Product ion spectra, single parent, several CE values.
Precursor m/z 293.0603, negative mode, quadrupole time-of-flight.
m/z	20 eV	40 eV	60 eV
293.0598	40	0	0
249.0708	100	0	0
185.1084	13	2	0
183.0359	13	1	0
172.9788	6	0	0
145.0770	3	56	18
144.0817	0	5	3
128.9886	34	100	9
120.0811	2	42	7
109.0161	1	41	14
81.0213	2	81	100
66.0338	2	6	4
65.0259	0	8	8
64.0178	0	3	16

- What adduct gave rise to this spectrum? [M-H]-
- Elemental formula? C13H14N2O4S
- Assigned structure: Cc1ccc(C)c(NS(=O)(=O)c2c[nH]c(C(=O)O)c2)c1
